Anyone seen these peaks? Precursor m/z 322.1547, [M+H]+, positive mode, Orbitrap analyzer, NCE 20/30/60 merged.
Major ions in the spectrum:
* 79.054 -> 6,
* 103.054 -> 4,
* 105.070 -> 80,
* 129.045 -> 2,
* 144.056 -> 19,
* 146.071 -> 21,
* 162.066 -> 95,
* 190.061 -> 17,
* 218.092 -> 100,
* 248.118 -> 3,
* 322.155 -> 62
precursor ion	C19H20N3O2+
formula	C19H19N3O2
groups	ester; aniline nitrogen; benzene ring; pyrimidine
smiles	c1ccc(C(C)Nc2nc(C(=O)OCC)nc3ccccc23)cc1
